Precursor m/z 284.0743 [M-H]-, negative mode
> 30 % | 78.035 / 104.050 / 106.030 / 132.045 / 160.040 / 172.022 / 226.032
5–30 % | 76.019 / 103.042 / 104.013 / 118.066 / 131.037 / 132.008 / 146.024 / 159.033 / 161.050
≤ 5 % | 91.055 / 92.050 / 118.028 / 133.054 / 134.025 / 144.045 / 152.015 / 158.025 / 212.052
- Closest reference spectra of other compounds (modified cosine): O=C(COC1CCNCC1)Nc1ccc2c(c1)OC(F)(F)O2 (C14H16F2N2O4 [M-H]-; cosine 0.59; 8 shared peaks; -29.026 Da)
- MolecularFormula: C13H13F2NO4
- Molecular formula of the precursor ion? C13H12F2NO4-
- Groups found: amide; benzene ring
- Predicted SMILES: C=CCOC(C)C(=O)Nc1ccc2c(c1)OC(F)(F)O2
- MS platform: Bruker timsTOF Pro 2
- Collision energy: 40 eV
- Collision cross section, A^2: 161.8
